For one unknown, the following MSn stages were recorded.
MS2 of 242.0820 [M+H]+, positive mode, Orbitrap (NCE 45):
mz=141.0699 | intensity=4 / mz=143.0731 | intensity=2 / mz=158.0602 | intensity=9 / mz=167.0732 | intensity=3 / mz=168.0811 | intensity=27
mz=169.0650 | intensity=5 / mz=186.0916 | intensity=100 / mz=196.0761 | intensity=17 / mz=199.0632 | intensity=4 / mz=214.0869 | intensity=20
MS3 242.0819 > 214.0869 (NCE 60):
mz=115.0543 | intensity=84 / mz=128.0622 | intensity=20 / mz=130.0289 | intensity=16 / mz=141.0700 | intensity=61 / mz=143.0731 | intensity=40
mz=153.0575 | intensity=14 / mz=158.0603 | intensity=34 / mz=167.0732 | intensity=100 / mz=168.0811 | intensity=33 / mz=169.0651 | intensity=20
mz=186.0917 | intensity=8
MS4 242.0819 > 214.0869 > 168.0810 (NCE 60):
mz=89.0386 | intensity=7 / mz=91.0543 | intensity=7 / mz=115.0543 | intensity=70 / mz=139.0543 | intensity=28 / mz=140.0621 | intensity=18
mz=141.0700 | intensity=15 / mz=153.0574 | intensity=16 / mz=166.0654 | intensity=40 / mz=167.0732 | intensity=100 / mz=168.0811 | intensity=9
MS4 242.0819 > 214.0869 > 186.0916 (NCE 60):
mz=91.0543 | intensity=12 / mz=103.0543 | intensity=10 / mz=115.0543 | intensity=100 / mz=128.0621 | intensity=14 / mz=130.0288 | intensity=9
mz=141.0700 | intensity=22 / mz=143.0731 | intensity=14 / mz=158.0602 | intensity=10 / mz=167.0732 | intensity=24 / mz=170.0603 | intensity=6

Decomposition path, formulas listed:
C14H12NO3+ -(CO)-> C13H12NO2+ -(CH2O2)-> C12H10N+
C14H12NO3+ -(CO)-> C13H12NO2+ -(CO)-> C12H12NO+
Q: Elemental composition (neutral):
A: C14H11NO3
Q: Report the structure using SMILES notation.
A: c12ccccc1C1=C(C(=O)C2=O)C(C)(C)C(=O)N1
